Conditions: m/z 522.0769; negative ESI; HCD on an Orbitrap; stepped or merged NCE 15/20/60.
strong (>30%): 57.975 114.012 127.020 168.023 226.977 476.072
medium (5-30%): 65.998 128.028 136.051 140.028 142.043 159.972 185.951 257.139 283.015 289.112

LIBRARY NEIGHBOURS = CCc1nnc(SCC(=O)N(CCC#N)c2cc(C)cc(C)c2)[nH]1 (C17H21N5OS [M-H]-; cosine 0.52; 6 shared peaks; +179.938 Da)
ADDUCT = [M+HCOO]-
FORMULA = C21H21Cl2N5O2S
FRAGMENTS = 476.072 C21H20Cl2N5O2S-, 168.023 C8H7ClNO-, 142.043 C7H9ClN-, 128.028 C6H7ClN-, 57.975 CNS-
SMILES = CC(NC(=O)CSc1nnc(CC(=O)Nc2ccc(Cl)c(Cl)c2)n1C)c1ccccc1
